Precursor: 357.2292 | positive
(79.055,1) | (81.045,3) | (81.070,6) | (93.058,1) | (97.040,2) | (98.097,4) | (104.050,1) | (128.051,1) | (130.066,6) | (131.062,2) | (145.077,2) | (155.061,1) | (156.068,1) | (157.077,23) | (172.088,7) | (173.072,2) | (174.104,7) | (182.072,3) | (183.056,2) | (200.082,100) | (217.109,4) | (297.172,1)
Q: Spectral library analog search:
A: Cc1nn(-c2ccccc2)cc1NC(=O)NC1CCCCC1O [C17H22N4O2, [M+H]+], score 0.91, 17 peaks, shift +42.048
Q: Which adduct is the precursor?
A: [M+H]+
Q: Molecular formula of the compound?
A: C20H28N4O2
Q: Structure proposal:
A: Cc1nn(-c2ccccc2)cc1NC(=O)NC1CCC(OC(C)C)CC1
Q: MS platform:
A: Bruker timsTOF Pro 2
Q: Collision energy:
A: 40 eV
Q: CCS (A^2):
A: 204.9
